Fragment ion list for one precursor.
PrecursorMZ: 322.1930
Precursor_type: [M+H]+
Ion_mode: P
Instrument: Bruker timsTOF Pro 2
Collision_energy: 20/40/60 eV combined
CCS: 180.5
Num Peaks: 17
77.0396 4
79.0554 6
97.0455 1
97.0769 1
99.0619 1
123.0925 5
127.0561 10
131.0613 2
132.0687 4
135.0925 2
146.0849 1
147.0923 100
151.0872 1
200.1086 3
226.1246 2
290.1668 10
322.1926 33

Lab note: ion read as [M+H]+, so M = 322.1930 - 1.0073 = 321.1857 Da.
formula_candidates=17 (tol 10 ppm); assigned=C17H24FN3O2; error=+1.5 ppm; rdbe=7
Observed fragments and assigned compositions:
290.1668 C16H21FN3O+, loss of methanol (CH4O)
132.0687 C8H8N2+, loss of C9H17FNO2
127.0561 C7H8FO+, loss of C10H17N3O
Fragment-to-structure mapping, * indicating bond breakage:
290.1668 *C1CC(c2nc(C)c(C)[nH]2)N(C(=O)C(F)=C2CCCC2)C1
127.0561 *C(=O)C(F)=C1CCCC1
Final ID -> COC1CC(c2nc(C)c(C)[nH]2)N(C(=O)C(F)=C2CCCC2)C1 | C17H24FN3O2
